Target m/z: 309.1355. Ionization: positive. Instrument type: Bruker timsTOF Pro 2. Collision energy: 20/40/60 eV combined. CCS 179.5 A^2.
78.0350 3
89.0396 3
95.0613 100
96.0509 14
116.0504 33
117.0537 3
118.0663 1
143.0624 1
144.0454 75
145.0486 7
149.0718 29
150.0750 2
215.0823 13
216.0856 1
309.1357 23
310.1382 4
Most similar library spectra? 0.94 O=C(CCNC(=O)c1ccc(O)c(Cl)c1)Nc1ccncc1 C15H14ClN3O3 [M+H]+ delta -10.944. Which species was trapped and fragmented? [M+H]+. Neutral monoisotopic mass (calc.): 308.1273. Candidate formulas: C14H17FN4O3 (-0.8 ppm), C17H16N4O2 (+2.9 ppm), C12H22FN2O4P (-6.2 ppm); 35 CHNOPSFCl formulas within 10 ppm. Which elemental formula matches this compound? C17H16N4O2. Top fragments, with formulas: 215.0823 C12H11N2O2+, 149.0718 C8H9N2O+, 144.0454 C9H6NO+, 116.0504 C8H6N+, 95.0613 C5H7N2+. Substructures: amide; benzene ring; pyridine; indole. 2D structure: c1cc(NC(=O)CCNC(=O)c2ccc3[nH]ccc3c2)ccn1. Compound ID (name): 3-[(1H-indol-5-yl)formamido]-N-(pyridin-4-yl)propanamide.
